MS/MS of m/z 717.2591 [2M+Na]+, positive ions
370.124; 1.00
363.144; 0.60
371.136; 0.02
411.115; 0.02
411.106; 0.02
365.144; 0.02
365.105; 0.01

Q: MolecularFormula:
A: C16H20F3NO4
Q: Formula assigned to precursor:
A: C32H40F6N2NaO8+
Q: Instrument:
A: Bruker timsTOF Pro 2
Q: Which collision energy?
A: 40 eV
Q: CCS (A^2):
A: 259.3
